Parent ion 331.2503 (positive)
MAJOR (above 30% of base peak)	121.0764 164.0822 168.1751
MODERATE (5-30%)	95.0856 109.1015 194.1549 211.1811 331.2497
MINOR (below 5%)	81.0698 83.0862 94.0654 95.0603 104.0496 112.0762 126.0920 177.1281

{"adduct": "[M+H]+", "candidate_formulas": "C19H30N4O (+3.2 ppm), C9H28F2N10O (+4.4 ppm), C18H34O5 (+7.3 ppm); 10 CHNOPSFCl formulas within 10 ppm", "formula": "C19H30N4O", "fragments": "168.1751 C11H22N+, 164.0822 C8H10N3O+, 121.0764 C7H9N2+", "smiles": "O=C(NC1CCc2[nH]cnc2C1)N1CCCC2(CCCCC2)CC1", "instrument": "Bruker timsTOF Pro 2", "collision_energy": "40 eV"}
